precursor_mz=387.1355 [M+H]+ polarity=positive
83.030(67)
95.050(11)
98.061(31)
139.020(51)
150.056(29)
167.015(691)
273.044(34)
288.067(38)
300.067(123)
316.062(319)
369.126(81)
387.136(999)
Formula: C20H19FN2O5
Groups: carboxylic acid; amide; methoxy; benzene ring; pyrrolidine; aryl fluoride
Smiles: COc1ccc(C(=O)N2CCCC2)cc1NC(=O)c1ccc(C(=O)O)cc1F
Instrument: Bruker timsTOF Pro 2
Collision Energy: 20/40/60 eV combined
Ccs: 196.7
